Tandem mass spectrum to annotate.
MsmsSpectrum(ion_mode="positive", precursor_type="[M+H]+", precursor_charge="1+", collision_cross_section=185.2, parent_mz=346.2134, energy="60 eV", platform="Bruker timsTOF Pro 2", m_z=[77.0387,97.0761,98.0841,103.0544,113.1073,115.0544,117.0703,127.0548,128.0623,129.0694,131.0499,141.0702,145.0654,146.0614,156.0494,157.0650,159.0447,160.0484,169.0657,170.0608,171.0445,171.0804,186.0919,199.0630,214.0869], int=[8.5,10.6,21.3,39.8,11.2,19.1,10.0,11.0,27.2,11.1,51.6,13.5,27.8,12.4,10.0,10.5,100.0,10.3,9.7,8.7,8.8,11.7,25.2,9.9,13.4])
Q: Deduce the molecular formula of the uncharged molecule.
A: C19H27N3O3
Q: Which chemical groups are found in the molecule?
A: amide; methoxy; tertiary amine; benzene ring; piperazine; furan
Q: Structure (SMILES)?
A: COCc1c(C(=O)NC(C)CN2CCN(C)CC2)oc2ccccc12
